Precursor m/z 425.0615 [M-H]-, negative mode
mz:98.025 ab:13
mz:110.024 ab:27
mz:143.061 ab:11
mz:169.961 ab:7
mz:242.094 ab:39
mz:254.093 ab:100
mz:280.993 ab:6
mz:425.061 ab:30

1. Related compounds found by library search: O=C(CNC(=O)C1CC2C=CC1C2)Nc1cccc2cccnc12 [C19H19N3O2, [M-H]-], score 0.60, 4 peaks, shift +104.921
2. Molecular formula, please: C20H19BrN4O2
3. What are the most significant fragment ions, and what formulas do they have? 254.093 C14H12N3O2-, 242.094 C13H12N3O2-, 143.061 C9H7N2-, 110.024 C5H4NO2-, 98.025 C4H4NO2-
4. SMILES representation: CC(NC(=O)C1CC(=O)N(c2ccccc2Br)C1)c1nc2ccccc2[nH]1
5. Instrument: Bruker timsTOF Pro 2
6. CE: 20 eV
7. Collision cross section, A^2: 195.9
